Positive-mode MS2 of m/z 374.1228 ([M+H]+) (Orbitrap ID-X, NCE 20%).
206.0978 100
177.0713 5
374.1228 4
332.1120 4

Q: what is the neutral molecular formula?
C20H20FNO3S
Peak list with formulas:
332.1120 C18H19FNO2S+, 206.0978 C12H13FNO+, 177.0713 C11H10FO+
Functional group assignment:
ester; ketone; tertiary amine; benzene ring; thiophene; aryl fluoride
Identity:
Prasugrel
Give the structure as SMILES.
CC(=O)Oc1cc2c(s1)CCN(C(C(=O)C1CC1)c1ccccc1F)C2
